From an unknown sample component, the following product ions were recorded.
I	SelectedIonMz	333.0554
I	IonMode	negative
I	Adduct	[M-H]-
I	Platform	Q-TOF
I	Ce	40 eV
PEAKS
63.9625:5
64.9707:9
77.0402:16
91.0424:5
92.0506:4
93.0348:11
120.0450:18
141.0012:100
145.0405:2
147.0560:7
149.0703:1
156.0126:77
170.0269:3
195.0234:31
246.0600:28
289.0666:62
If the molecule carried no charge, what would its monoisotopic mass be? 334.0623. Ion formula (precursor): C15H13N2O5S-. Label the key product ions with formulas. 289.0666 C14H13N2O3S-, 246.0600 C13H12NO2S-, 195.0234 C8H7N2O2S-, 156.0126 C6H6NO2S-, 141.0012 C6H5O2S-, 120.0450 C7H6NO-, 93.0348 C6H5O-, 77.0402 C6H5-. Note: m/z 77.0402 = C6H5-. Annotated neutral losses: CO2 (carbon dioxide) to 289.0666. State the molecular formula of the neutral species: C15H14N2O5S. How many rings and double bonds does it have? 10. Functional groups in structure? carboxylic acid; amide; sulfonamide; benzene ring. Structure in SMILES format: c1cc(C(=O)O)ccc1S(=O)(=O)NCc1cccc(C(N)=O)c1.
